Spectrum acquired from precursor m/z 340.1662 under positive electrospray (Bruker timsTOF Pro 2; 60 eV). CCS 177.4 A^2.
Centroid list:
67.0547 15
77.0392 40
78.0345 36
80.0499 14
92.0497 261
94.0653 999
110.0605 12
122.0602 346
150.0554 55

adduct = [M+H]+
neutral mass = 339.1583
formula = C19H21N3O3
precursor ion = C19H22N3O3+
fragments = 122.0602 C7H8NO+, 94.0653 C6H8N+, 92.0497 C6H6N+
diagnostic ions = 77.0392 = phenyl
smiles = C(=O)(Cn1ccc(C)cc1=O)NC1CC(C)N(c2ccccc2)C1=O
